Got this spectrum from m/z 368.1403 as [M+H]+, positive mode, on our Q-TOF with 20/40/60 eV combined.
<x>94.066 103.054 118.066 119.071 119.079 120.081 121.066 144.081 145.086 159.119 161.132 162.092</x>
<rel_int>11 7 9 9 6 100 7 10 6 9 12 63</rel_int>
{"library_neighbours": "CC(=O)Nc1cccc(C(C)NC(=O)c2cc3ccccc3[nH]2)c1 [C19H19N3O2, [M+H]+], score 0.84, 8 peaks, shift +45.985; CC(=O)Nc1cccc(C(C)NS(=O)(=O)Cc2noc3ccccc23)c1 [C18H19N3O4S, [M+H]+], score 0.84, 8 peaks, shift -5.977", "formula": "C20H18FN3O3", "fragments": "120.081 C8H10N+; 118.066 C8H8N+; 94.066 C6H8N+", "smiles": "Fc1ccccc1-c1cc(C(=O)NC(C)c2cccc(NC(C)=O)c2)no1"}
